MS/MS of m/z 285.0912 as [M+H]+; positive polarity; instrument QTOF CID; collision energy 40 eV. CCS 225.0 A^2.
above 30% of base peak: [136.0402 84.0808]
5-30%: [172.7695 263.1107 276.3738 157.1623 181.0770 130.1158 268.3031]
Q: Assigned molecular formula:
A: C12H16N2O4S
Q: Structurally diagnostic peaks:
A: 84.0808 = tetrahydropyridinium (piperidine type)
Q: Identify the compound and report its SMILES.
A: O=C(O)c1cccc(NS(=O)(=O)N2CCCCC2)c1
